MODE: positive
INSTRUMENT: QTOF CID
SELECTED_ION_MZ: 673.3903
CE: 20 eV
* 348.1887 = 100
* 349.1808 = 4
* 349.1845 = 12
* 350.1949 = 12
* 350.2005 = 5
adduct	[2M+Na]+
neutral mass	325.2002
formula	C16H27N3O4
fragments	348.1887 C16H27N3NaO4+
rdbe	5
